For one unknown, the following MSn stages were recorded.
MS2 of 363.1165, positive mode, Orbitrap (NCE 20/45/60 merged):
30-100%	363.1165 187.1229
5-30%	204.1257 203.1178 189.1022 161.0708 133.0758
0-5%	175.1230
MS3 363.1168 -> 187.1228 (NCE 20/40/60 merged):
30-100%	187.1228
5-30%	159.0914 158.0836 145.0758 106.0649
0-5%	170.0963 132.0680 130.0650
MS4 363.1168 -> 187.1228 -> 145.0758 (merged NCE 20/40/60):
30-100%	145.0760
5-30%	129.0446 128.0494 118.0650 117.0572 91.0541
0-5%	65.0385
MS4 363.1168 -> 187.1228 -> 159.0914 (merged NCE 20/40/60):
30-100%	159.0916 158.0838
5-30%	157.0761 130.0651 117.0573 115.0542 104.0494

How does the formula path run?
C18H20FN2O3S+ -(C6H5FO3S)-> C12H15N2+ -(C3H6)-> C9H9N2+
C18H20FN2O3S+ -(C6H5FO3S)-> C12H15N2+ -(C2H4)-> C10H11N2+
Precursor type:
[M+H]+
What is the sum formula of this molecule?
C18H19FN2O3S
SMILES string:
O=S(=O)(Nc1ccc(C)c(N2CCCCC2=O)c1)c1ccc(F)cc1
